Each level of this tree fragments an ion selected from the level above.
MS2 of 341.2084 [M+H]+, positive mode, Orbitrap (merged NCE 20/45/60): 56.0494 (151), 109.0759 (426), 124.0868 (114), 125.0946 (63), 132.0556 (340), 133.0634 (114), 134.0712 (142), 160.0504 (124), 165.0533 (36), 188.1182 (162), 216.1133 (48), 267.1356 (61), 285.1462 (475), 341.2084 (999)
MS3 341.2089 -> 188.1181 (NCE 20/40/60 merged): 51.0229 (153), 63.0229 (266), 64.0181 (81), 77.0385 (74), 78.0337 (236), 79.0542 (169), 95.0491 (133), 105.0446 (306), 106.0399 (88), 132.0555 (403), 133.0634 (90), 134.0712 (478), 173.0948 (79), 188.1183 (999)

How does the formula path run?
C18H25N6O+ -(C7H11N3O)-> C11H14N3+
{"formula": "C18H24N6O", "smiles": "CCC(C)n1ncc2c(C(=O)Nc3c(C)nn(C)c3C)cc(C)nc21"}
